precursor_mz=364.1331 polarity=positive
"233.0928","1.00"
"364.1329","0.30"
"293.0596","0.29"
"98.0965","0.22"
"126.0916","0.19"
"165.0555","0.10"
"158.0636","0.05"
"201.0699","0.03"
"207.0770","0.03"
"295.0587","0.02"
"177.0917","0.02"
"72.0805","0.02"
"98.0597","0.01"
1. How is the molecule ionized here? [M+H]+
2. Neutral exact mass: 363.1253
3. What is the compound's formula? C17H21N3O4S
4. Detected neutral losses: C4H9N (pyrrolidine) to 293.0596
5. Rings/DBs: 9
6. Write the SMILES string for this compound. COc1cc(OC)cc(-c2nnc(SC(C)C(=O)N3CCCC3)o2)c1
7. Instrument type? Bruker timsTOF Pro 2
8. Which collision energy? 20 eV
9. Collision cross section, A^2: 191.8
